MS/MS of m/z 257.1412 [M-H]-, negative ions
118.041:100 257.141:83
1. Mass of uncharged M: 258.1481
2. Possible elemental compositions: C14H18N4O (+1.6 ppm), C14H26S2 (+3.4 ppm), C13H23ClN2O (-5.5 ppm), C7H15FN10 (+7.6 ppm); 10 CHNOPSFCl formulas within 10 ppm
3. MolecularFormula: C14H18N4O
4. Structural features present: lactam; nitrile; pyridine
5. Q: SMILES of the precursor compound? CC(C)(C)N1CC(Nc2ccc(C#N)nc2)CC1=O
6. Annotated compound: 5-[(1-tert-butyl-5-oxopyrrolidin-3-yl)amino]pyridine-2-carbonitrile
7. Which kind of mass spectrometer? Bruker timsTOF Pro 2
8. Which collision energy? 20 eV
9. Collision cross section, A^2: 166.0
